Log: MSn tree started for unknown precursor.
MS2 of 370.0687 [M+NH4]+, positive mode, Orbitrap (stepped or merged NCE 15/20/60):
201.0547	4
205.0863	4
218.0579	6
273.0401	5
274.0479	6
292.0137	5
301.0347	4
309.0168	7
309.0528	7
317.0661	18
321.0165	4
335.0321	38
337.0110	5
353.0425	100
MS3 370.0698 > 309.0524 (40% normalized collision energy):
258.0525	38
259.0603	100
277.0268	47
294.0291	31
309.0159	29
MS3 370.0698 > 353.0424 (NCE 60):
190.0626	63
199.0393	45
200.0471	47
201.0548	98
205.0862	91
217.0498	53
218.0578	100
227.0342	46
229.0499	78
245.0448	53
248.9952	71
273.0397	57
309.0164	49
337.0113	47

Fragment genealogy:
C16H17ClNO7+ -(CH3NO2)-> C15H14ClO5+
C16H17ClNO7+ -(H3N)-> C16H14ClO7+
1. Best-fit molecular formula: C16H13ClO7
2. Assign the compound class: Phenylpropanoids and polyketides > Isocoumarins and derivatives
3. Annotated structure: C1(C)(O)C(Cl)=C(OC)C(=O)c2oc(=O)c3c(O)cc(OC)cc3c21
4. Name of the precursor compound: (1R)-2-chloro-1,7-dihydroxy-3,9-dimethoxy-1-methylbenzo[c]chromene-4,6-dione
